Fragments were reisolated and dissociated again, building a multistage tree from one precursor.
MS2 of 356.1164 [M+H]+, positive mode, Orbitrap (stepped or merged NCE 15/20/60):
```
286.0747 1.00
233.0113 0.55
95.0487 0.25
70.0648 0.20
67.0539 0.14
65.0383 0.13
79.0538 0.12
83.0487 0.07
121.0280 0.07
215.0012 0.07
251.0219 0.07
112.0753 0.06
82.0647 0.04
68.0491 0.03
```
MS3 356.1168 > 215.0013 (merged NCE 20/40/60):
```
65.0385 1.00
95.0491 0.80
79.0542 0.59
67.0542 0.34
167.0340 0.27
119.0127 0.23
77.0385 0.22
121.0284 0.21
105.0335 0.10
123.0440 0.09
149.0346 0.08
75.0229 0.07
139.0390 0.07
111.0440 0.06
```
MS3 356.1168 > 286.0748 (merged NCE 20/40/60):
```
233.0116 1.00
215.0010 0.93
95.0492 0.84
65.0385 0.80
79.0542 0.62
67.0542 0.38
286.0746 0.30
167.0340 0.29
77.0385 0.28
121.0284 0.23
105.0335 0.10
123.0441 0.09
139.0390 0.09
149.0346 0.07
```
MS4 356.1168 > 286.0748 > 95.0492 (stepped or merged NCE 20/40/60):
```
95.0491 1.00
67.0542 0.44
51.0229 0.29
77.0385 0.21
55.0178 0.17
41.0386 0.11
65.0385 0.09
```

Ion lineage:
C16H22NO6S+ -(C8H15NO)-> C8H7O5S+
C16H22NO6S+ -(C4H6O)-> C12H16NO5S+ -(C6H9NO4S)-> C6H7O+
{"formula": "C16H21NO6S", "smiles": "C(C1CCOC1)N(C1CC1)S(=O)(=O)c1ccc(C(=O)O)cc1OC"}
